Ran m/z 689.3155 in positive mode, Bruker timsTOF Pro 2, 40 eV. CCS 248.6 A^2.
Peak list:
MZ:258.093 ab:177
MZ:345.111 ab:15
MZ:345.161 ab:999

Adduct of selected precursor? [2M+H]+. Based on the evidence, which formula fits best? C19H21FN2O3. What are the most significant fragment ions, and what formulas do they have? 345.161 C19H22FN2O3+; 258.093 C15H13FNO2+. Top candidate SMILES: c1(NCc2ccc(OC)c(F)c2)ccc(C(=O)N2CCOCC2)cc1. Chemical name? N-[(3-fluoro-4-methoxyphenyl)methyl]-4-(morpholine-4-carbonyl)aniline.
